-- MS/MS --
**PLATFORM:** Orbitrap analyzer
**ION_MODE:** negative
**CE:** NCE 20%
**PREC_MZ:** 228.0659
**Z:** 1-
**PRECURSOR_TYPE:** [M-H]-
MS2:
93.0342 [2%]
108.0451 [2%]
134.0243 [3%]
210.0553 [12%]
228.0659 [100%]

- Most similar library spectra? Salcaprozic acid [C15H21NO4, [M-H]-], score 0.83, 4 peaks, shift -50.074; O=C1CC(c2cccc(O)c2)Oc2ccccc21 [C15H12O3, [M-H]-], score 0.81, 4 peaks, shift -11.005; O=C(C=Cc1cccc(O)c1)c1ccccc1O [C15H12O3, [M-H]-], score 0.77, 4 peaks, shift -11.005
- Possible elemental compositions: C8H12ClN5O (+0.6 ppm), C8H11F4NO2 (+2.6 ppm), C13H11NO3 (-3.1 ppm); 7 CHNOPSFCl formulas within 5 ppm
- Assigned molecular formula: C13H11NO3
- Annotated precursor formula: C13H10NO3-
- Fragmentation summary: 210.0553 C13H8NO2-
- Can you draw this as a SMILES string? O=C(Nc1ccc(O)cc1)c1ccccc1O
- Name: osalmid
